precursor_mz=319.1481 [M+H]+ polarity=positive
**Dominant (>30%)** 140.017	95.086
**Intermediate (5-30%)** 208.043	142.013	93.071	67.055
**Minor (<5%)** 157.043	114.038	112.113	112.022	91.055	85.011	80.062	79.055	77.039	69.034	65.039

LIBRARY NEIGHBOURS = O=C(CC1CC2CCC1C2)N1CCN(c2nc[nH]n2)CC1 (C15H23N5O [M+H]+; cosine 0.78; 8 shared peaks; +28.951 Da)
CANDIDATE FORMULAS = C17H22N2O2S (+2.0 ppm), C9H18F4N6O2 (-6.0 ppm), C8H21F2N6O3P (+8.6 ppm); 45 CHNOPSFCl formulas within 10 ppm
FORMULA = C17H22N2O2S
SMILES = C1CC1C(NC(=O)c1sc(NC(=O)C2CC2)cc1C)C1CC1
INSTRUMENT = Bruker timsTOF Pro 2
COLLISION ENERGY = 40 eV
CCS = 180.0
